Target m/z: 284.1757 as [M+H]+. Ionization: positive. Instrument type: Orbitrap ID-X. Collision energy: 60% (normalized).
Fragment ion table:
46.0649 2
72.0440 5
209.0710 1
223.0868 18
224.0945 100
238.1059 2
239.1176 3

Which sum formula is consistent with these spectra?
C17H21N3O
Give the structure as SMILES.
CN(C)c1ccc(-c2cccc(NC(=O)N(C)C)c2)cc1
What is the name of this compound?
Atglistatin
